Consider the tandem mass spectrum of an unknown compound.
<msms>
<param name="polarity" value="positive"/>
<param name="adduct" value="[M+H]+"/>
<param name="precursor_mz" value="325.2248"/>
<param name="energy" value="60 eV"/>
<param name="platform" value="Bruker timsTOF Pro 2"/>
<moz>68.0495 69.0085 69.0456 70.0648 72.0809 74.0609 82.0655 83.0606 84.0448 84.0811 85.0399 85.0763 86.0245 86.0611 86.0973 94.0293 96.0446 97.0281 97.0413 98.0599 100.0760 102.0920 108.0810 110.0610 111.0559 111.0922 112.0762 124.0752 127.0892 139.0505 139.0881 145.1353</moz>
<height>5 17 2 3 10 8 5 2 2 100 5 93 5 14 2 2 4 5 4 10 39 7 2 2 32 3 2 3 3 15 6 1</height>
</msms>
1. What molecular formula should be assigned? C16H28N4O3
2. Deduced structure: CCCc1noc(CCCC(=O)N2CCOC(CN(C)C)C2)n1
